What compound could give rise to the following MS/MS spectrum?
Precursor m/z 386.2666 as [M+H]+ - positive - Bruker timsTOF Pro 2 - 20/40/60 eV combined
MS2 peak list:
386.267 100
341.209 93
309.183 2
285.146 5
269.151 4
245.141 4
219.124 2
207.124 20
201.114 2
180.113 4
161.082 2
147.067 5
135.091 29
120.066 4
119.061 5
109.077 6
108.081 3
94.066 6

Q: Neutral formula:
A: C20H31N7O
Q: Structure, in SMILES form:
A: c12c(cnn1C)CN(c1cc(N3CC(OC)CC3CN(C)C)ncn1)CCC2
